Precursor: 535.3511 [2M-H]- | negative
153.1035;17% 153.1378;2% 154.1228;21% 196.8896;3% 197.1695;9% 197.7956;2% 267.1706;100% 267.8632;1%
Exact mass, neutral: 268.1787. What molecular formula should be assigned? C14H24N2O3. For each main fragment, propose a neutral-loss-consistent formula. 267.1706 C14H23N2O3-; 154.1228 C9H16NO-; 153.1035 C8H13N2O-. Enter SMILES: CCC(C)(C)N1CCN(C(=O)C2CC2C(=O)O)CC1. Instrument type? Bruker timsTOF Pro 2. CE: 60 eV. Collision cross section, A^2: 230.9.
